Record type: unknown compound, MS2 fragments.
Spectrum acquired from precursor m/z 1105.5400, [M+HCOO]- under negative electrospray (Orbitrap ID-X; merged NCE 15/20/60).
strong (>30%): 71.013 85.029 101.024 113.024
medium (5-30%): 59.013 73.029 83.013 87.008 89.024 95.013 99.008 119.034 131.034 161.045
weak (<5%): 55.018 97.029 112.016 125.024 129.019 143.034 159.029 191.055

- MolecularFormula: C52H84O22
- Identify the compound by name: Ardisiacrispin A
- Write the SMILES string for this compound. CC1(C=O)CCC23COC4(CCC5C6(C)CCC(OC7OCC(OC8OC(CO)C(O)C(O)C8OC8OCC(O)C(O)C8O)C(O)C7OC7OC(CO)C(O)C(O)C7O)C(C)(C)C6CCC5(C)C4(C)CC2O)C3C1
- Top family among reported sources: Primulaceae
